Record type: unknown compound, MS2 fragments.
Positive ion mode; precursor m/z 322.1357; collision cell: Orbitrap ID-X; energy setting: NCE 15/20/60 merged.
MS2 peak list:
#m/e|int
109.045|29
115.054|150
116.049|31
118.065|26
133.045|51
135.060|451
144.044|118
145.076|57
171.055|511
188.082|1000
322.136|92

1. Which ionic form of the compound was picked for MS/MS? [M+H]+
2. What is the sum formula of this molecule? C19H16FN3O
3. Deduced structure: O=C(NC1CCc2ccc(F)cc21)c1cn[nH]c1-c1ccccc1
